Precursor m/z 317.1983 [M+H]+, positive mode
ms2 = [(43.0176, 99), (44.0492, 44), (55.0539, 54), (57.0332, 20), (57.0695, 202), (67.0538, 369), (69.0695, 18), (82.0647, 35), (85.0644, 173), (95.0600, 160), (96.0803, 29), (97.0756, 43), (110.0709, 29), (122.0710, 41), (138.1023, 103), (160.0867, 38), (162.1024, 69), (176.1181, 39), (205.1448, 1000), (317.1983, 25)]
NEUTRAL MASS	316.1899
FORMULA	C17H24N4O2
DIAGNOSTIC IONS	57.0695 = butyl cation
GROUPS	amide, pyrrolidine
SMILES	C1C2CN(C(=O)C3CCOCC3)CC2CN1c1ccc(C)nn1
INSTRUMENT	Orbitrap ID-X
COLLISION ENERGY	NCE 60%
